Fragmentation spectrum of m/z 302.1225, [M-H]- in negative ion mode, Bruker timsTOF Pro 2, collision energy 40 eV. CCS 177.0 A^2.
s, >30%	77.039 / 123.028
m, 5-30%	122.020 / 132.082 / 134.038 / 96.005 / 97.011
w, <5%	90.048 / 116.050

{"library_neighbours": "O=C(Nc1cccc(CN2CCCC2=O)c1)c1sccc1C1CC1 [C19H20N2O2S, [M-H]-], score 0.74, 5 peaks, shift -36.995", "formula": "C17H21NO2S", "fragments": "123.028 C7H7S-, 122.020 C7H6S-, 77.039 C6H5-", "groups": "carboxylic acid; tertiary amine; benzene ring; thiophene", "smiles": "CCN(Cc1cccc(C(=O)O)c1)C(C)Cc1ccsc1"}
